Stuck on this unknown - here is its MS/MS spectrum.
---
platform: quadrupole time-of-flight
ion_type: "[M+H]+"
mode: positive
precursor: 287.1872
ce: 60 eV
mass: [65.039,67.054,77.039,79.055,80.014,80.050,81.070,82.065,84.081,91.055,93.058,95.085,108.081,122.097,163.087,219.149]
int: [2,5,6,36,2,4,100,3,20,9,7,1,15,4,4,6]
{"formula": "C16H22N4O", "smiles": "N#CC1(C(=O)N2CCCC2Cn2cccn2)CCCCC1"}
